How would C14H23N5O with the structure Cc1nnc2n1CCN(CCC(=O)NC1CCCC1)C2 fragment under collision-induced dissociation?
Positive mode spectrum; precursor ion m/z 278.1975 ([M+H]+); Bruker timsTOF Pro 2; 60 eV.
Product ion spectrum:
#m/z|rel_int
110.073|100
123.093|91
96.057|88
95.061|72
82.066|67
122.072|60
123.066|56
68.050|46
80.050|40
96.082|39
138.091|33
137.083|32
83.048|31
151.099|29
81.046|29
108.069|25
Collision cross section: 168.8
